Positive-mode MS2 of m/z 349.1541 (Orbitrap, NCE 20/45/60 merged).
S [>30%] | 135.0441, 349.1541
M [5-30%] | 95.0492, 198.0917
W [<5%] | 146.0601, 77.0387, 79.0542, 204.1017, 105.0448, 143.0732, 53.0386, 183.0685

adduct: [M+H]+
formula: C21H20N2O3
smiles: COc1ccccc1C(=O)N1CCC(Oc2cccc3cccnc23)C1
